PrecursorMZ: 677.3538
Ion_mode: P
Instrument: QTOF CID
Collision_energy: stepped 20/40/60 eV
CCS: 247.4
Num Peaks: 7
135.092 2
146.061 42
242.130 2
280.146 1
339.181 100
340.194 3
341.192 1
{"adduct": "[2M+H]+", "formula": "C19H22N4O2", "smiles": "COc1cc(C#N)ccc1Cn1nc(C)c(C2CCCC(=O)N2)c1C", "name": "4-{[3,5-dimethyl-4-(6-oxopiperidin-2-yl)-1H-pyrazol-1-yl]methyl}-3-methoxybenzonitrile"}
